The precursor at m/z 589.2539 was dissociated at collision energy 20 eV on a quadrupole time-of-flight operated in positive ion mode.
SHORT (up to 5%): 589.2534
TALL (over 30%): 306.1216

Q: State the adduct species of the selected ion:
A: [2M+Na]+
Q: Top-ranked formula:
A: C16H17N3O2
Q: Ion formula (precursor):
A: C32H34N6NaO4+
Q: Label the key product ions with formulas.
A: 306.1216 C16H17N3NaO2+
